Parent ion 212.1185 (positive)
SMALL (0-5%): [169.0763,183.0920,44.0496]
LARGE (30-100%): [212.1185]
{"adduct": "[M+H]+", "formula": "C13H13N3", "fragments": "169.0763 C11H9N2+", "smiles": "c1cnc2cc3c(cc2n1)C1CNCC3C1", "name": "Varenicline", "instrument": "Orbitrap ID-X", "collision_energy": "NCE 20"}
